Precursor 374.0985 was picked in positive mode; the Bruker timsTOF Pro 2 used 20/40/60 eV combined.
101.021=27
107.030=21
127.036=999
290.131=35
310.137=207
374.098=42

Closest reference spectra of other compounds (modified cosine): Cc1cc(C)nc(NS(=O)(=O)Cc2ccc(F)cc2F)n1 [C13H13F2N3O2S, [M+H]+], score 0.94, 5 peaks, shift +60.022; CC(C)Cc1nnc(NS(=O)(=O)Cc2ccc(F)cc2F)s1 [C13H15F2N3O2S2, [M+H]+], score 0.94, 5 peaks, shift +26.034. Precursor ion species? [M+H]+. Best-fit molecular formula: C15H17F2N3O4S. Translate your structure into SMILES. Fc1ccc(CS(=O)(=O)NCC2CCC(c3nc(C)no3)O2)c(F)c1.
